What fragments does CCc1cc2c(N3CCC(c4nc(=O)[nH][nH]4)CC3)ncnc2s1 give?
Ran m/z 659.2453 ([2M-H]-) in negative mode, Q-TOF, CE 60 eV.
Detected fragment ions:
138.0666 = 0.03 C6H8N3O-
150.0666 = 0.02 C7H8N3O-
178.0448 = 0.27 C8H8N3S-
329.1183 = 1.00 C15H17N6OS-
Ion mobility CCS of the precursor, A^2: 270.1
